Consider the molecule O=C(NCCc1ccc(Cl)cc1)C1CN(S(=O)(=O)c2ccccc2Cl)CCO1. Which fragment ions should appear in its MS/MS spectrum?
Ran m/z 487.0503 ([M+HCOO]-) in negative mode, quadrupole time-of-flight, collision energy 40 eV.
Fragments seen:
ProductMz | relative abundance | annotation
174.9620 | 100 | C6H4ClO2S-
224.0486 | 38 | C11H11ClNO2-
111.0000 | 9 | C6H4Cl-
98.9310 | 6 | 
125.0146 | 5 | 
126.9960 | 4 | 
190.9565 | 3 | 
260.0104 | 2 | 
108.0210 | 2 | 
CCS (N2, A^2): 202.7
